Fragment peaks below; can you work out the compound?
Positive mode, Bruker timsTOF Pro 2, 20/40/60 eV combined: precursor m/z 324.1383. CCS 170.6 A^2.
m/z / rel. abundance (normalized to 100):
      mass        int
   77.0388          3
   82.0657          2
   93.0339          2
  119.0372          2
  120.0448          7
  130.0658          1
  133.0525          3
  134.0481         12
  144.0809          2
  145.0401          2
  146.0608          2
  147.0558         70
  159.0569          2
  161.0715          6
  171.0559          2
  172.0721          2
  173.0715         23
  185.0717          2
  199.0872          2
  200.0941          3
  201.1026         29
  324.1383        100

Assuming [M+H]+, subtracting the adduct gives 324.1383 - 1.0073 = 323.1310 Da for the neutral.
42 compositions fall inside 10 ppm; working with C15H21N3O3S (+2.0 ppm; RDBE 7).
Annotated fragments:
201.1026 C12H13N2O+, loss of C3H9NO2S
173.0715 C10H9N2O+, loss of C5H13NO2S
161.0715 C9H9N2O+, loss of C6H13NO2S
147.0558 C8H7N2O+, loss of C7H15NO2S
134.0481 C7H6N2O+, loss of C8H16NO2S
120.0448 C7H6NO+, loss of C8H16N2O2S
77.0388 C6H5+, loss of C9H17N3O3S; phenyl
Fragment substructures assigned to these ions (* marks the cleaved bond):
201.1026 *C1CCN(c2nc3ccccc3o2)CC1
134.0481 *N(*)c1nc2ccccc2o1
120.0448 *c1nc2ccccc2o1
Formula C15H21N3O3S - structure CCCS(=O)(=O)NC1CCN(c2nc3ccccc3o2)CC1.
Some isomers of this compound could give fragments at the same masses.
